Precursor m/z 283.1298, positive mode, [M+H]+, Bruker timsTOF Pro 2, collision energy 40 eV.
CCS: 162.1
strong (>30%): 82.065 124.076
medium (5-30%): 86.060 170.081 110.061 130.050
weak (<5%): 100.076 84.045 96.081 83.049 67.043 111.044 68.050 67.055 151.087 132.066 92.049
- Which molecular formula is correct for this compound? C13H18N2O5
- Can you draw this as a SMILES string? Cc1noc(C)c1C(C)C(=O)N1CCOCC1C(=O)O
- What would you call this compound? 4-[2-(3,5-dimethyl-1,2-oxazol-4-yl)propanoyl]morpholine-3-carboxylic acid
